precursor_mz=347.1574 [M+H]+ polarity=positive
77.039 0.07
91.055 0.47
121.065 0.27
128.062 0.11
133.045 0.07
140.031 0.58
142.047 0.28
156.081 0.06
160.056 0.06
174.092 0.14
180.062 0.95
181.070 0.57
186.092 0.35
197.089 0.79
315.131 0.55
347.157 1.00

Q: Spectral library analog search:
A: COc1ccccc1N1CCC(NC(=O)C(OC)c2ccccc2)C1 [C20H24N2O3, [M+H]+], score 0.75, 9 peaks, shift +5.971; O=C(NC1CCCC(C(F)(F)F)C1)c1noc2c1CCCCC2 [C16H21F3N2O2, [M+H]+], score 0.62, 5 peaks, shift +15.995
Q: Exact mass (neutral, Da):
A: 346.1493
Q: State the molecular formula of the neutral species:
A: C19H20F2N2O2
Q: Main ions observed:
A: 315.131 C18H17F2N2O+; 197.089 C10H11F2N2+; 181.070 C10H9F2N+; 180.062 C10H8F2N+; 142.047 C7H6F2N+; 140.031 C7H4F2N+; 121.065 C8H9O+; 91.055 C7H7+
Q: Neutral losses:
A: CH4O (methanol) to 315.131
Q: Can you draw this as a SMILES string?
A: COC(C(=O)NC1CCN(c2ccc(F)cc2F)C1)c1ccccc1
Q: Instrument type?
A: Bruker timsTOF Pro 2
Q: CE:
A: 20/40/60 eV combined
Q: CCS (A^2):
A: 179.8
